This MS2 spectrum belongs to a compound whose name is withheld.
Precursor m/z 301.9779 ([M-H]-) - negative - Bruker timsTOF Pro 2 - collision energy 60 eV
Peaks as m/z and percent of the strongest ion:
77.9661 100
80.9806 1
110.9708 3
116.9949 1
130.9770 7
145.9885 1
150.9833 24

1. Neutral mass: 302.9847
2. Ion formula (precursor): C8H7F3NO4S2-
3. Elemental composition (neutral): C8H8F3NO4S2
4. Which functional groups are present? carboxylic acid; sulfonamide; thiophene; trifluoromethyl
5. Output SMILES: O=C(O)CCNS(=O)(=O)c1ccc(C(F)(F)F)s1
